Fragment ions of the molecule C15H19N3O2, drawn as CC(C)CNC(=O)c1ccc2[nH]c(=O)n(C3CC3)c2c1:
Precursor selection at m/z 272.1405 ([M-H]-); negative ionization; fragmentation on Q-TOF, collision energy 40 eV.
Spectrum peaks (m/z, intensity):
231.1024 / 1000 <C12H13N3O2->, 200.0470 / 748 <C10H6N3O2->, 144.0333 / 694 <C8H4N2O->, 145.0408 / 639 <C8H5N2O->, 244.1096 / 563 <C13H14N3O2->, 132.0329 / 441 <C7H4N2O->, 172.0644 / 335 <C10H8N2O->, 117.0462 / 287 <C7H5N2->
